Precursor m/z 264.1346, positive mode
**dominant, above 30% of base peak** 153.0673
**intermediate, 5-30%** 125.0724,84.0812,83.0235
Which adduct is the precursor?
[M+H-H2O]+
Neutral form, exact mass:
281.1376
Formulas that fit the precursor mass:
C13H19N3O4 (+1.2 ppm), C16H18F3N (-4.4 ppm), C11H24NO5P (-4.7 ppm), C13H19F4NO (-8.5 ppm); 16 CHNOPSFCl formulas within 10 ppm
Candidate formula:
C13H19N3O4
Do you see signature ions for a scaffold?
84.0812 = tetrahydropyridinium (piperidine type)
What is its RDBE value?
6
What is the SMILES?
C1CCC(C(=O)O)N(C(=O)CCCc2nc(C)no2)C1
Assigned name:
1-[4-(3-methyl-1,2,4-oxadiazol-5-yl)butanoyl]piperidine-2-carboxylic acid
Instrument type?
Bruker timsTOF Pro 2
Energy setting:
20/40/60 eV combined
CCS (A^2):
152.5
